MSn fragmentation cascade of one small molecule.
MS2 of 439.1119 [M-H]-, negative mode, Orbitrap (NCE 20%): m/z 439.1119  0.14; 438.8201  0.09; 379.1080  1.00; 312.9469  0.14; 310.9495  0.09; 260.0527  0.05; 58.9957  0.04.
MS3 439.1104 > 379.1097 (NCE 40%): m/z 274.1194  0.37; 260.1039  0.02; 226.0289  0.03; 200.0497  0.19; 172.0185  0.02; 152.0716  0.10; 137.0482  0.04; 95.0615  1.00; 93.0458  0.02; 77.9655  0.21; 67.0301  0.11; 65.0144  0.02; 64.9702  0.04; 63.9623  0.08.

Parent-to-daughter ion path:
C18H23N4O5S2- -(C2H4S)-> C16H19N4O5S-
From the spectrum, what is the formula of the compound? C18H24N4O5S2
Proposed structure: CCn1cc(C(=O)Nc2cc(OC)cc(OC)c2)c(S(=O)(=O)N2CCSCC2)n1
Compound: N-(3,5-DIMETHOXYPHENYL)-1-ETHYL-3-(THIOMORPHOLINE-4-SULFONYL)-1H-PYRAZOLE-4-CARBOXAMIDE
